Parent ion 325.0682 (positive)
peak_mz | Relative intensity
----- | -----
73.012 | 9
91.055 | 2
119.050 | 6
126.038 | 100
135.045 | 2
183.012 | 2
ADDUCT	[M+H]+
FORMULA	C14H16N2O3S2
FRAGMENTS	126.038 C6H8NS+, 119.050 C8H7O+
GROUPS	sulfonamide; benzene ring; thiazole
SMILES	Cc1cnc(C(C)NS(=O)(=O)c2ccc3c(c2)CCO3)s1
INSTRUMENT	Bruker timsTOF Pro 2
COLLISION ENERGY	40 eV
CCS	173.2
